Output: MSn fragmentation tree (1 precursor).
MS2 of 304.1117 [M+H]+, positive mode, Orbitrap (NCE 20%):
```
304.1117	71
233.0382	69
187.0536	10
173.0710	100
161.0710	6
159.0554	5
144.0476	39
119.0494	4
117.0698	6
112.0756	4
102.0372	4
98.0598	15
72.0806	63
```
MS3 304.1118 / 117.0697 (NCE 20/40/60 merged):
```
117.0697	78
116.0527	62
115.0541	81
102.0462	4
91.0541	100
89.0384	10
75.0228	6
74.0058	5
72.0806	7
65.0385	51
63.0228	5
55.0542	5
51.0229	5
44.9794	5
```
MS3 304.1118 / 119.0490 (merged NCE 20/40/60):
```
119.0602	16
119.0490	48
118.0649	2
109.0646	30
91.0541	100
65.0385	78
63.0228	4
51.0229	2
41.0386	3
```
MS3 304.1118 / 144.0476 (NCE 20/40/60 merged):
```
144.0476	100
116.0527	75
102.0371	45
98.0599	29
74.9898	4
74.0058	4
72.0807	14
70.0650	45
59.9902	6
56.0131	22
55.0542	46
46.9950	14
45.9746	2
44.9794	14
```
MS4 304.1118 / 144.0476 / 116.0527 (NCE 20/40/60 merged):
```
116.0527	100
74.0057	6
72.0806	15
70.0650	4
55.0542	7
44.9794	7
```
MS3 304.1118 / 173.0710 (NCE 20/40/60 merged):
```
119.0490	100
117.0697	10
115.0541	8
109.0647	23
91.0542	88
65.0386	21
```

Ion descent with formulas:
C15H18N3O2S+, minus C9H8N2O gives C6H10NOS+, minus CO gives C5H10NS+
1. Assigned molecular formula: C15H17N3O2S
2. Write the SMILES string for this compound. Cc1cccc(-c2nnc(SCC(=O)N3CCCC3)o2)c1
